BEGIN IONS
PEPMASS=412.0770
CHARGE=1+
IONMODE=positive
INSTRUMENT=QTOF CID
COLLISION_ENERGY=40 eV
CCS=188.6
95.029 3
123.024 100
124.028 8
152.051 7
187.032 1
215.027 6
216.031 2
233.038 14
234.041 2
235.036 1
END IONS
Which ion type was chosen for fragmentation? [M+H]+
Neutral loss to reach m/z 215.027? C9H8FNO3
What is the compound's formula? C20H14FN3O4S
Sum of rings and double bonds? 15
Which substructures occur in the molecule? ester; amide; benzene ring; thiazole; pyrimidine; aryl fluoride
Inferred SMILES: O=C(CNC(=O)c1ccccc1F)OCc1cc(=O)n2c(n1)sc1ccccc12
